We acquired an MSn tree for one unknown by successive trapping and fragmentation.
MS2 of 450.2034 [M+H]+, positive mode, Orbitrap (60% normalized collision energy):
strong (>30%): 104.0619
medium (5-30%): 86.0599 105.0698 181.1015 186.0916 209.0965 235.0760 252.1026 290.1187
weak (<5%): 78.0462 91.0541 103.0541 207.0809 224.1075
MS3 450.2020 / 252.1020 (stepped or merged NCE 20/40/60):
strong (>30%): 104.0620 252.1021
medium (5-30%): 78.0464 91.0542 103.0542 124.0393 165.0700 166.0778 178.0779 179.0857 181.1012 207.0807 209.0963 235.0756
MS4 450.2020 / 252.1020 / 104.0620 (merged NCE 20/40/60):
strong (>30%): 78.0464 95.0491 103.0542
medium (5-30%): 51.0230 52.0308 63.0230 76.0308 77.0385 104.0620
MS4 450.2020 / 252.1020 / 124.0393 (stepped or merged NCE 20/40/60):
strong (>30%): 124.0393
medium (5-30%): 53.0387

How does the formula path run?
C25H28N3O5+, minus C9H14N2O3 gives C16H14NO2+, minus C8H6NO2 gives C8H8+
C25H28N3O5+, minus C9H14N2O3 gives C16H14NO2+, minus C10H8 gives C6H6NO2+
FORMULA: C25H27N3O5
CLASS: Organoheterocyclic compounds > Isoindoles and derivatives
SMILES: O=C1CCC(N2Cc3c(OCc4ccc(CN5CCOCC5)cc4)cccc3C2=O)C(=O)N1
NAME: Iberdomide
